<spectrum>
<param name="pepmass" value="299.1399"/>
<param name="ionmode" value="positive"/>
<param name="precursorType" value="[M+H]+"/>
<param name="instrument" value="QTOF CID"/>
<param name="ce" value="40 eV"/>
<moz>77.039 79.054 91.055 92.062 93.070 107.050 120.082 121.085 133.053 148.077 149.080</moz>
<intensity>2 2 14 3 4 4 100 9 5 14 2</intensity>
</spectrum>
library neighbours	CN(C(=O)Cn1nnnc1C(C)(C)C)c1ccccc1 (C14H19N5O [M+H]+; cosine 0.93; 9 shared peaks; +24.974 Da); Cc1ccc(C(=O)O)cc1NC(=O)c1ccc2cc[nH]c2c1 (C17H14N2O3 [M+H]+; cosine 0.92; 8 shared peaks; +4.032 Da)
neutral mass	298.1317
formula	C17H18N2O3
precursor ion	C17H19N2O3+
diagnostic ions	77.039 = phenyl
smiles	CC(=O)Nc1ccc(OC(=O)N(C)c2ccc(C)cc2)cc1
